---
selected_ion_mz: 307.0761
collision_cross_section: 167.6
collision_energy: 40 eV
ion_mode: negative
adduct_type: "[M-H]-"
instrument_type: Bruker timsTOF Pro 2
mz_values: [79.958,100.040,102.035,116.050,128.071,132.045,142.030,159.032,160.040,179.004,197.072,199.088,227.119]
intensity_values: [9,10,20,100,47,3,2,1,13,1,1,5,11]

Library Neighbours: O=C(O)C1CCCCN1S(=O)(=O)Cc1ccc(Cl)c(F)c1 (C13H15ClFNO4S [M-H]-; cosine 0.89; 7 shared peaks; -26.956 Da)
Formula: C14H16N2O4S
Fragments: 128.071 C6H10NO2-; 116.050 C8H6N-; 102.035 C7H4N-
Smiles: N#Cc1cccc(CS(=O)(=O)N(CC(=O)O)C2CCC2)c1
Name: 2-[N-cyclobutyl(3-cyanophenyl)methanesulfonamido]acetic acid
